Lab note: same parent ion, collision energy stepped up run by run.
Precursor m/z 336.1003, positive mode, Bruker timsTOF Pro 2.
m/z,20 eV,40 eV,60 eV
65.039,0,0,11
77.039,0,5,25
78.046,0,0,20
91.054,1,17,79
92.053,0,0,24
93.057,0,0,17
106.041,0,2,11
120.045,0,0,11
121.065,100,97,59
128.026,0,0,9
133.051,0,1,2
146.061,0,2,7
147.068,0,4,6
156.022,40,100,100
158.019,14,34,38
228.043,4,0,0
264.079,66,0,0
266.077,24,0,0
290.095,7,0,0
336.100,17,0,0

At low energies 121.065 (C8H9O+) dominates the spectrum; 156.022 (C7H7ClNO+) does so at high energies.
Adduct	[M+H]+
Fragments	264.079 C14H15ClNO2+, 156.022 C7H7ClNO+, 121.065 C8H9O+, 120.045 C7H6NO+, 93.057 C6H7N+, 91.054 C7H7+, 78.046 C6H6+, 77.039 C6H5+
Formula	C17H18ClNO4
Smiles	COc1cccc(COC(C)C(=O)Nc2ccc(O)c(Cl)c2)c1
